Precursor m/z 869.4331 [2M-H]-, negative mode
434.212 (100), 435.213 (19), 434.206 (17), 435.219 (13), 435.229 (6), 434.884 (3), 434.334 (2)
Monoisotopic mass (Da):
435.2192
Elemental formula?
C22H33N3O4S
Instrument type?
Bruker timsTOF Pro 2
Collision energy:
40 eV
Collision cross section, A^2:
293.5
